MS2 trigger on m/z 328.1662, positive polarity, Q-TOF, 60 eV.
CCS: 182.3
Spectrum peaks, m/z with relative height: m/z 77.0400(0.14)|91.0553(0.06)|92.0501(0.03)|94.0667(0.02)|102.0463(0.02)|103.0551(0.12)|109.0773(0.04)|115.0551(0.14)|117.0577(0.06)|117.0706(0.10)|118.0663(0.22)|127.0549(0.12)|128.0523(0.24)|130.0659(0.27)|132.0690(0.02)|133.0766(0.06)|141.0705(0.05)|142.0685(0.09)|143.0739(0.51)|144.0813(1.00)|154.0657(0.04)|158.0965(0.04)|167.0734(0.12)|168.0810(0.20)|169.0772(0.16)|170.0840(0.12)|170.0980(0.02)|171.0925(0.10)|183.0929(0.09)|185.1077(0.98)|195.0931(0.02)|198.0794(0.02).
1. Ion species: [M+H]+
2. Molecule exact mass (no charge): 327.1583
3. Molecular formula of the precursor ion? C18H22N3O3+
4. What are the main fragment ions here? 185.1077 C12H13N2+, 170.0840 C11H10N2+, 169.0772 C11H9N2+, 168.0810 C12H10N+, 77.0400 C6H5+
5. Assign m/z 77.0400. C6H5+
6. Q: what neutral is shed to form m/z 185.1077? C6H9NO3
7. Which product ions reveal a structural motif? 77.0400 = phenyl
8. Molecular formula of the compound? C18H21N3O3
9. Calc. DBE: 10
10. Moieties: carboxylic acid; amide; benzene ring; pyrrolidine; pyrazole
11. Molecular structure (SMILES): Cc1nn(-c2ccccc2)c(C)c1CC(=O)N1CCC(C(=O)O)C1
